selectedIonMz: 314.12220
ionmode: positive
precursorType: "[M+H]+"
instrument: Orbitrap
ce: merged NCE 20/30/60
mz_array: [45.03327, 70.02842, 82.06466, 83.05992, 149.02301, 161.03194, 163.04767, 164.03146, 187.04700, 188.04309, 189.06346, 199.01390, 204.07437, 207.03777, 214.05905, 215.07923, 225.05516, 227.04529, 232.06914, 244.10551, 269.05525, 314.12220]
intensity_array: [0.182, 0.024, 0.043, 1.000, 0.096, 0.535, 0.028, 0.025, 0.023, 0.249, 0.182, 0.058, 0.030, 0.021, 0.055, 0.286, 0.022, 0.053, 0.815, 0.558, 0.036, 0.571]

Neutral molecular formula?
C13H14F3N5O
Predicted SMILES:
FC(F)(F)c1cc(C(=O)NCCn2ccnc2C)nc(C)n1
